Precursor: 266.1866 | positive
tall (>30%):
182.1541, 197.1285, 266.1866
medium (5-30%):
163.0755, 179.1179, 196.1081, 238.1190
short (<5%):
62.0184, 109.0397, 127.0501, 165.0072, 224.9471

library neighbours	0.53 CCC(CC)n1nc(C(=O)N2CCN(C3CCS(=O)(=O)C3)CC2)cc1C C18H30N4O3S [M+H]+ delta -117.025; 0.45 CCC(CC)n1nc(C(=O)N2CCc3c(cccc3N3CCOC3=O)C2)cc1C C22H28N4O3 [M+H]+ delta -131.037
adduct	[M+H]+
formula	C14H23N3O2
smiles	CCC(CC)n1nc(C(=O)N2CC(C)(O)C2)cc1C
instrument	Orbitrap ID-X
collision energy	NCE 20%
